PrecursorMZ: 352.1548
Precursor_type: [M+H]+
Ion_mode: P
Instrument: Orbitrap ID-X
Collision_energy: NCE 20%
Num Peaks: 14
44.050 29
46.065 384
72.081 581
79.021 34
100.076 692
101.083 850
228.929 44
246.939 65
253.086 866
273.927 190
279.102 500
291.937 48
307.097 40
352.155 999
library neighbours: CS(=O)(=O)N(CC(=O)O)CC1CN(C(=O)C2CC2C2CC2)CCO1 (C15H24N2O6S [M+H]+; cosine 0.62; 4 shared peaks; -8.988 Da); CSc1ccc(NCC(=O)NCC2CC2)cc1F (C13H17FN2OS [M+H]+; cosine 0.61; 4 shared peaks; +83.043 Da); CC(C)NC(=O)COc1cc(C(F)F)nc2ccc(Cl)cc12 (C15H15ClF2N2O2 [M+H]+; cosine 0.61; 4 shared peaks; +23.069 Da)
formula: C21H21NO4
precursor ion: C21H22NO4+
fragments: 307.097 C19H15O4+; 279.102 C18H15O3+; 253.086 C16H13O3+; 101.083 C5H11NO+; 100.076 C5H10NO+; 72.081 C4H10N+; 46.065 C2H8N+
smiles: Cc1ccccc1-c1cc(=O)oc2cc(OC(C)C(=O)N(C)C)ccc12
name: IMT1
